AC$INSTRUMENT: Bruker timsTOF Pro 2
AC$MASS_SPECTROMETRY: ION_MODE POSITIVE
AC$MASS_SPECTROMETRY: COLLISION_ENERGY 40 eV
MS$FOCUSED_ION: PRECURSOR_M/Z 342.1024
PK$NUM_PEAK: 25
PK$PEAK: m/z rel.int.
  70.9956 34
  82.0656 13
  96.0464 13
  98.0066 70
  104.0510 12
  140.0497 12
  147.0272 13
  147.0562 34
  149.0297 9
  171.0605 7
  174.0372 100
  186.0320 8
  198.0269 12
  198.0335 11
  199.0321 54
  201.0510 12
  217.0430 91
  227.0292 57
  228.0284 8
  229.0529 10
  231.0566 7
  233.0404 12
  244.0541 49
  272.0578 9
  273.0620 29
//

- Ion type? [M+H]+
- What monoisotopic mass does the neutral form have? 341.0946
- Composition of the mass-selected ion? C16H16N5O2S+
- Annotate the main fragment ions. 229.0529 C11H9N4S+, 104.0510 C7H6N+
- Loss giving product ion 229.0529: C5H7NO2
- Suggest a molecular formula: C16H15N5O2S
- RDBE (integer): 12
- Identify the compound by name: rac-3-(4-{1-[(1R,2R)-2-hydroxycyclobutyl]-1H-1,2,3-triazol-4-yl}-1,3-thiazol-2-yl)benzamide
- Which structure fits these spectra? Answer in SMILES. c1c(C(N)=O)cccc1-c1nc(-c2cn(C3CCC3O)nn2)cs1
